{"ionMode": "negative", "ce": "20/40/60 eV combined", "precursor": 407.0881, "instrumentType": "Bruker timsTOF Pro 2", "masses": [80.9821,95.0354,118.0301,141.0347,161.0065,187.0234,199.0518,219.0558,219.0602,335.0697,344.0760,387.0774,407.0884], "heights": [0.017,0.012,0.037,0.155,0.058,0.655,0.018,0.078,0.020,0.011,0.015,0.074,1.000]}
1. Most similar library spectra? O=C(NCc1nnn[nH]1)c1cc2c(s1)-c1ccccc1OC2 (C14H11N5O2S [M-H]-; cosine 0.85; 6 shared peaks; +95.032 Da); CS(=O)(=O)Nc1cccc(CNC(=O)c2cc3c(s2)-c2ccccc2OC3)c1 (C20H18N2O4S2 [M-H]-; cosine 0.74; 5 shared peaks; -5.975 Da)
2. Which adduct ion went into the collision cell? [M-H]-
3. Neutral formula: C22H17FN2O3S
4. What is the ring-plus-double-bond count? 15
5. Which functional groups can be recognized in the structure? amide, lactam, benzene ring, piperazine, thiophene, aryl fluoride
6. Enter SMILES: O=C1NCCN(C(=O)c2cc3c(s2)-c2ccccc2OC3)C1c1ccccc1F
7. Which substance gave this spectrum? 3-(2-fluorophenyl)-4-{4H-thieno[3,2-c]chromene-2-carbonyl}piperazin-2-one
